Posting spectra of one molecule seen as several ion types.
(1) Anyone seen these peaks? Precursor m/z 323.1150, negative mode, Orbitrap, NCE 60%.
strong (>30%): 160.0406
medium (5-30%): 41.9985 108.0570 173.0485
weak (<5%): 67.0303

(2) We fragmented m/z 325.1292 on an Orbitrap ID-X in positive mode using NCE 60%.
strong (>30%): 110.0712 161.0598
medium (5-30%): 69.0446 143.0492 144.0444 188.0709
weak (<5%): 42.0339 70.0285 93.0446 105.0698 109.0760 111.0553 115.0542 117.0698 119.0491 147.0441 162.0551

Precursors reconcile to 324.1223 from 323.1150 as [M-H]-, 324.1219 from 325.1292 as [M+H]+.
{"formula": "C17H16N4O3", "fragments": "from the [M-H]- precursor, 173.0485 C10H7NO2-, 160.0406 C9H6NO2-, 108.0570 C5H6N3-, 41.9985 CNO-", "smiles": "Cc1ccc2c(c1)C(=O)N(C(C)C(=O)Nc1ccnc(C)n1)C2=O"}
